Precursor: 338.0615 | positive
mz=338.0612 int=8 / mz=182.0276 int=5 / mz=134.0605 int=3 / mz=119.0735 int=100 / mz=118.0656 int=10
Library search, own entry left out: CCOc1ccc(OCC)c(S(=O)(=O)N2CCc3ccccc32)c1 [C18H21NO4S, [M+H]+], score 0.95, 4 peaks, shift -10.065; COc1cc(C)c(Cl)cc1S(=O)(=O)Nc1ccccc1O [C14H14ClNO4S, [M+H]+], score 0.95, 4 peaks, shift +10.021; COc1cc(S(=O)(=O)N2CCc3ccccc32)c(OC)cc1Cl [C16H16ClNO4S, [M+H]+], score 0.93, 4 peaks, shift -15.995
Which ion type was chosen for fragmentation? [M+H]+
Formula: C16H16ClNO3S
What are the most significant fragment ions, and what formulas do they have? 182.0276 C8H8NO2S+; 119.0735 C8H9N+; 118.0656 C8H8N+
IHD? 9
SMILES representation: CCOc1ccc(Cl)cc1S(=O)(=O)N1CCc2ccccc21
Annotated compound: 1-(5-chloro-2-ethoxybenzenesulfonyl)-2,3-dihydro-1H-indole
MS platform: Bruker timsTOF Pro 2
Which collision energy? 20 eV
Collision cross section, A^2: 172.0
